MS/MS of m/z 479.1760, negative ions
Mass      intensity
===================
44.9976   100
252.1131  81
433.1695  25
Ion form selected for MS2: [M+HCOO]-. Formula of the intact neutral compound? C24H26N4O2S. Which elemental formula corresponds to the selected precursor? C25H27N4O4S-. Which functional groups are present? amide, benzene ring, thiophene, pyrazole. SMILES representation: C(=O)(CCn1ccn2nc(-c3ccc(C(C)C)cc3)cc2c1=O)NCCc1cccs1. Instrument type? Orbitrap ID-X. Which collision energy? NCE 20.
